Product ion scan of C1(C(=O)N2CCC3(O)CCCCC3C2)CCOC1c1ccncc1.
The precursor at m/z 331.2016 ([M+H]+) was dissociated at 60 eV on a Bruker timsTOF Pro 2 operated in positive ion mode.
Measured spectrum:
79.0412 = 17 | 80.0491 = 29 <C5H6N+> | 91.0540 = 7 <C7H7+> | 92.0496 = 14 <C6H6N+> |
93.0571 = 13 <C6H7N+> | 93.0700 = 6 <C7H9+> | 94.0649 = 7 <C6H8N+> | 103.0538 = 8 <C8H7+> |
104.0497 = 9 <C7H6N+> | 108.0438 = 11 <C6H6NO+> | 109.1019 = 8 <C8H13+> | 120.0444 = 28 <C7H6NO+> |
120.0812 = 20 <C8H10N+> | 122.0602 = 8 <C7H8NO+> | 130.0652 = 10 <C9H8N+> | 133.0519 = 10 <C8H7NO+> |
138.1279 = 12 <C9H16N+> | 146.0604 = 16 <C9H8NO+> | 148.0396 = 67 <C8H6NO2+> | 148.0762 = 100 <C9H10NO+>
CCS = 185.0
